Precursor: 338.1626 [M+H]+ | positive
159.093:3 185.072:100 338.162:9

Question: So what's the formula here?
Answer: C18H19N5O2
Question: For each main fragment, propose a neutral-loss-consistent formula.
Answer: 185.072 C11H9N2O+
Question: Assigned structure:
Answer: Cc1c(C(=O)NC2CC(O)C2n2cccn2)cnn1-c1ccccc1
Question: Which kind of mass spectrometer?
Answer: Bruker timsTOF Pro 2
Question: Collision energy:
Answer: 20 eV
